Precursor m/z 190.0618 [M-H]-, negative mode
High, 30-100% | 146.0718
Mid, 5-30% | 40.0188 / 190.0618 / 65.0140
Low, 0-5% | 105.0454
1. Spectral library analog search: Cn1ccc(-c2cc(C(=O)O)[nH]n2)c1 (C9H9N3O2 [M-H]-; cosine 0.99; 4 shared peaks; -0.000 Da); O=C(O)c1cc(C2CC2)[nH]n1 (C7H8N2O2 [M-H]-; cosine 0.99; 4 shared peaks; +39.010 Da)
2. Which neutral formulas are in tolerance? C9H9N3O2 (-2.1 ppm)
3. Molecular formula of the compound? C9H9N3O2
4. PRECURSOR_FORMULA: C9H8N3O2-
5. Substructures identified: carboxylic acid, pyrazole
6. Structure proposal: Cn1cccc1-c1cc(C(=O)O)[nH]n1
7. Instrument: Orbitrap ID-X
8. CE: NCE 15/20/60 merged
